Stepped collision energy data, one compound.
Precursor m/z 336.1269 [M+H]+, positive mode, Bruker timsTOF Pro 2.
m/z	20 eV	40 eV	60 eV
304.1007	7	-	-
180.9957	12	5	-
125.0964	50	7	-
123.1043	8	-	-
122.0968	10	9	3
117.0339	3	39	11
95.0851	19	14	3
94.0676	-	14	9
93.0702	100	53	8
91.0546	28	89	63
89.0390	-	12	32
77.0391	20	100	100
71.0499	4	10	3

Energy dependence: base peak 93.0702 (C7H9+) at low CE -> 77.0391 (C6H5+) at high CE.
Annotated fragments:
180.9957 C8H5O3S+; 125.0964 C8H13O+; 117.0339 C8H5O+; 95.0851 C7H11+; 93.0702 C7H9+; 91.0546 C7H7+; 89.0390 C7H5+; 77.0391 C6H5+
MolecularFormula:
C17H21NO4S
What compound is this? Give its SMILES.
COC1CC(N(C)S(=O)(=O)c2cccc3ccoc23)C12CCC2
Name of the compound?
N-{3-methoxyspiro[3.3]heptan-1-yl}-N-methyl-1-benzofuran-7-sulfonamide
